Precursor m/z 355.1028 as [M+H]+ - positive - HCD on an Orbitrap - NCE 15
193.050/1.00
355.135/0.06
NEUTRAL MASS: 354.0951
FORMULA: C16H18O9
NP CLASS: Polyketides; Chromanes
GROUPS: phenol; alcohol; glycoside; benzene ring
NAME: Undulatoside A
SMILES: Cc1cc(=O)c2c(O)cc(OC3OC(CO)C(O)C(O)C3O)cc2o1
REPORTED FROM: Sinoadina racemosa, Pancratium biflorum, among others
